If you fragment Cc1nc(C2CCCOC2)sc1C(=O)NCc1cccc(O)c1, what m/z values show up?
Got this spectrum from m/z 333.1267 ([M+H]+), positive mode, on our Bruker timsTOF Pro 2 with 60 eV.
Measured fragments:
HIGH (> 30 %): 77.0396, 107.0502, 112.0226, 113.0296, 137.0305, 138.0376, 150.0379, 151.0441
